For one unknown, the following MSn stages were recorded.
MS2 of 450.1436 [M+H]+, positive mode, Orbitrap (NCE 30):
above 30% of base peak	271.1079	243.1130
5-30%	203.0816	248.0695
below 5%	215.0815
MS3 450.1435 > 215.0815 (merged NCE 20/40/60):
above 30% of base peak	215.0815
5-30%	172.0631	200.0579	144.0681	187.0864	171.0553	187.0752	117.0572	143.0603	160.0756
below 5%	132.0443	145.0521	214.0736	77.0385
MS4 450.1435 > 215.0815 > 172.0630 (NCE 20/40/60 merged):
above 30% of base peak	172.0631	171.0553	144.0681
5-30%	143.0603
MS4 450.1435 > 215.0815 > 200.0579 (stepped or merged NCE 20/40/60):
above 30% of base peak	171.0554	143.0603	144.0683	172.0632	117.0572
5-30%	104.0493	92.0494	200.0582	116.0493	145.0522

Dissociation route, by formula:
C22H20F4N3O3+ -(C10H9F4NO)-> C12H11N2O2+ -(C2H3O)-> C10H8N2O+
C22H20F4N3O3+ -(C10H9F4NO)-> C12H11N2O2+ -(CH3)-> C11H8N2O2+
Deduce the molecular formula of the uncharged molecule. C22H19F4N3O3. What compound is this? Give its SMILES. COc1ccc(-c2ccc(=O)n(CCCC(=O)Nc3ccc(F)c(C(F)(F)F)c3)n2)cc1.
